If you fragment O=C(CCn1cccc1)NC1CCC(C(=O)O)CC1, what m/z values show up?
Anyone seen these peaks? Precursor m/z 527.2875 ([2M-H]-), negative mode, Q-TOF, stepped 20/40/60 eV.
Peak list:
142.087;5%[C7H12NO2-] 196.098;12%[C10H14NO3-] 263.140;100%[C14H19N2O3-]
CCS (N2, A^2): 231.3
